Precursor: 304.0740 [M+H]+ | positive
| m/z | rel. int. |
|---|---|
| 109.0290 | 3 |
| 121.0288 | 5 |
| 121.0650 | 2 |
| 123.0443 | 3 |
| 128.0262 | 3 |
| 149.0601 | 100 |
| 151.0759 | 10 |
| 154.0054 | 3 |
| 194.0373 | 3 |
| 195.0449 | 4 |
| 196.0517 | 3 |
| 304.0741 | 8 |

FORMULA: C16H14ClNO3
FRAGMENTS: 196.0517 C10H11ClNO+, 194.0373 C10H9ClNO+, 154.0054 C7H5ClNO+, 151.0759 C9H11O2+, 149.0601 C9H9O2+, 121.0288 C7H5O2+, 109.0290 C6H5O2+
SMILES: CC1Oc2ccccc2OC1C(=O)Nc1cccc(Cl)c1
INSTRUMENT: Bruker timsTOF Pro 2
COLLISION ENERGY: 20 eV
CCS: 168.1
